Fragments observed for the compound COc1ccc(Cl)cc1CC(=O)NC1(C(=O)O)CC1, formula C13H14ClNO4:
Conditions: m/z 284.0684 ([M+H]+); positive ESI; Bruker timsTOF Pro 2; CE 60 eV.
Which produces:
HIGH (over 30%) at m/z 89.0394 / 125.0159.
MID (5 to 30%) at m/z 90.0472 / 98.9999.
